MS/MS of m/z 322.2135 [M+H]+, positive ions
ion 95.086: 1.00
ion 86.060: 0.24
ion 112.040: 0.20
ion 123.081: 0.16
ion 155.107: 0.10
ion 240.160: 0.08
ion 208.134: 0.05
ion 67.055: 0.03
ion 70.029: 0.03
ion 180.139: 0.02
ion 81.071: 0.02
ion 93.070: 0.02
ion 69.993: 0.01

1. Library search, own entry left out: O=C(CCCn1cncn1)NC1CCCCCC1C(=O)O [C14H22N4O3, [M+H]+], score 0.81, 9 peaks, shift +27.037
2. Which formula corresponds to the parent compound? C17H27N3O3
3. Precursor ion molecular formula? C17H28N3O3+
4. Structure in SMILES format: COC(=O)C1CCCCCC1NC(=O)CCCn1ccnc1C
5. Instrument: Bruker timsTOF Pro 2
6. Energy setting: 40 eV
7. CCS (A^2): 176.3
